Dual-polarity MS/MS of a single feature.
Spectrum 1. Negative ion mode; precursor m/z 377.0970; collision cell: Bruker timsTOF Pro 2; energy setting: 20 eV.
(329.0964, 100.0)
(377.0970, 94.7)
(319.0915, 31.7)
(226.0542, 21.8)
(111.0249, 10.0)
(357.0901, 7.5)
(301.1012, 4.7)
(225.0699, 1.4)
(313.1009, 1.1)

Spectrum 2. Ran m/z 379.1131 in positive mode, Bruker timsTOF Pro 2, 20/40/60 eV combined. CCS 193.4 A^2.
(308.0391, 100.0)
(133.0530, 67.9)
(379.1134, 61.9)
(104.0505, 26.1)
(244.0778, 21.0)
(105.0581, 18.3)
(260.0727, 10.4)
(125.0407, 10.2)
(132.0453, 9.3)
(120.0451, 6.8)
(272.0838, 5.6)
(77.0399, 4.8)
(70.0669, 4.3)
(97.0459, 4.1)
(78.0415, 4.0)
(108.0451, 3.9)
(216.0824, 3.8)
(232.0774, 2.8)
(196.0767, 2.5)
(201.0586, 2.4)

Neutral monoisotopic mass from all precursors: 378.1043 from 377.0970 as [M-H]-, 378.1058 from 379.1131 as [M+H]+.
Formula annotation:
C18H19FN2O4S
Assign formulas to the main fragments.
from the [M+H]+ precursor, 308.0391 C14H11FNO4S+, 244.0778 C14H11FNO2+, 125.0407 C7H6FO+, 97.0459 C6H6F+, 70.0669 C4H8N+
Translate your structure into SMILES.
O=C(COc1ccccc1F)Nc1ccc(S(=O)(=O)N2CCCC2)cc1
